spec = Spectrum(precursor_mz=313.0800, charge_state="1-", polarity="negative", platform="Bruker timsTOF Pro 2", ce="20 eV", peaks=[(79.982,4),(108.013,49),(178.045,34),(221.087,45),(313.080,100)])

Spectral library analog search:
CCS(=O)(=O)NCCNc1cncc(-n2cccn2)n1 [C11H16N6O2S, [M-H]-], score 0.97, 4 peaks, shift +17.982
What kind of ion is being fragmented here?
[M-H]-
Monoisotopic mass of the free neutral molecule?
314.0871
Candidate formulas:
C12H24ClO3PS (+0.1 ppm), C12H18N4O2S2 (+0.5 ppm), C7H19ClN8S2 (+3.2 ppm), C16H17ClF2O2 (-3.9 ppm), C10H23N2O3PS2 (-4.8 ppm); 63 CHNOPSFCl formulas within 10 ppm
Which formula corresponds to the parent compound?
C12H18N4O2S2
Any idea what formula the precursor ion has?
C12H17N4O2S2-
Connectivity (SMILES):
CCc1cc2c(NCCNS(=O)(=O)CC)ncnc2s1
